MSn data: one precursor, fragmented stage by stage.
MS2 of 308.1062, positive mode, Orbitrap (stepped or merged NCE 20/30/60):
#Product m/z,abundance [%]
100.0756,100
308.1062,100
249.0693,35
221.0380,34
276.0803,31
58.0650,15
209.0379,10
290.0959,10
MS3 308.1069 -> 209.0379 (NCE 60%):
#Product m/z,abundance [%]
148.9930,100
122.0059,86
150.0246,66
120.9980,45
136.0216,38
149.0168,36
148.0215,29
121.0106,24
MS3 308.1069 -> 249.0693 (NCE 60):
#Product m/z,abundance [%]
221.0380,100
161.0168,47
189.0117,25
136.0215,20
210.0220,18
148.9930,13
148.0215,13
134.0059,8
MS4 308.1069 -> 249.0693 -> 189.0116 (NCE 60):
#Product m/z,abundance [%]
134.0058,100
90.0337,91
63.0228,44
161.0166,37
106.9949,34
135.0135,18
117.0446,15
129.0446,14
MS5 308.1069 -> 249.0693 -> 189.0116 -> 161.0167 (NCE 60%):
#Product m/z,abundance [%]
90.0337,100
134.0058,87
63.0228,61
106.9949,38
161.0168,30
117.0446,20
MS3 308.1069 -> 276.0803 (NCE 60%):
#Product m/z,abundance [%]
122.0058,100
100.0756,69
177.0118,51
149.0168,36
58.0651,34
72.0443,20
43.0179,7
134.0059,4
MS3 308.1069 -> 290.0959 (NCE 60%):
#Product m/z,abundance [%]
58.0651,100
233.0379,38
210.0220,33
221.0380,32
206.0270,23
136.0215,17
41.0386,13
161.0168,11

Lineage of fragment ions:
C14H18N3O3S+ -(C5H9NO)-> C9H9N2O2S+
C14H18N3O3S+ -(C2H5NO)-> C12H13N2O2S+ -(C3H8O)-> C9H5N2OS+ -(CO)-> C8H5N2S+
C14H18N3O3S+ -(CH4O)-> C13H14N3O2S+
C14H18N3O3S+ -(H2O)-> C14H16N3O2S+
- Note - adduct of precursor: [M+H]+
- Give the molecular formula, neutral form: C14H17N3O3S
- Canonical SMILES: COC(=O)c1cnc(NCCCNC(C)=O)c2ccsc12
